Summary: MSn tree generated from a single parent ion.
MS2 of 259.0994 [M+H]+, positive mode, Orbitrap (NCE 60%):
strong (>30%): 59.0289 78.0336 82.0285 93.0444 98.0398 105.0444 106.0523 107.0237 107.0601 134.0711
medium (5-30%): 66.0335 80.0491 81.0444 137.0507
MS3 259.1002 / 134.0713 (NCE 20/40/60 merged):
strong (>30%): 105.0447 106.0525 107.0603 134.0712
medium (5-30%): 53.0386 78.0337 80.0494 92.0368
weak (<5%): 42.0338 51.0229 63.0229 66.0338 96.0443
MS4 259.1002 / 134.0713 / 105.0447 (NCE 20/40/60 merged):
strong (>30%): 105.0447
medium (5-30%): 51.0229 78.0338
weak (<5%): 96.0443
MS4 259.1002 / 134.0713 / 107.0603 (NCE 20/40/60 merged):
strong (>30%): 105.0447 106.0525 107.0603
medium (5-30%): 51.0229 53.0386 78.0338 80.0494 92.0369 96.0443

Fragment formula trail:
C10H13F2N4O2+, minus C3H5F2NO2 gives C7H8N3+, minus CH3N gives C6H5N2+
C10H13F2N4O2+, minus C3H5F2NO2 gives C7H8N3+, minus CHN gives C6H7N2+
Question: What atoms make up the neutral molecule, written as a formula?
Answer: C10H12F2N4O2
Question: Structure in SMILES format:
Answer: Cn1c(NCC(C)(F)F)c(C#N)c(=O)n(C)c1=O
